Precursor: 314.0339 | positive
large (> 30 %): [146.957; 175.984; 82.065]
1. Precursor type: [M+H]+
2. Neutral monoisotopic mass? 313.0265
3. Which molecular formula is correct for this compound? C13H15NO2S3
4. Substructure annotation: sulfonamide, piperidine, thiophene
5. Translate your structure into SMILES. O=S(=O)(c1cccs1)N1CCC(c2cccs2)CC1
6. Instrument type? Orbitrap ID-X
7. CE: NCE 30%
